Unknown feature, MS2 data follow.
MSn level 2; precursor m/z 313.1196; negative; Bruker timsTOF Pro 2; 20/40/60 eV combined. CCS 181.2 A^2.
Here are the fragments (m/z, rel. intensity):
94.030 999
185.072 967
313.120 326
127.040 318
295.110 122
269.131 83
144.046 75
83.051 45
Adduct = [M-H]-
Neutral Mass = 314.1267
Precursor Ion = C17H17N2O4-
Fragments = 185.072 C11H9N2O-, 127.040 C6H7O3-, 94.030 C5H4NO-
Formula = C17H18N2O4
Rdbe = 10
Groups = carboxylic acid; amide; benzene ring; pyridine
Smiles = CC(C)(CC(=O)Nc1cccc(Oc2ccncc2)c1)C(=O)O
Name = 2,2-dimethyl-3-{[3-(pyridin-4-yloxy)phenyl]carbamoyl}propanoic acid
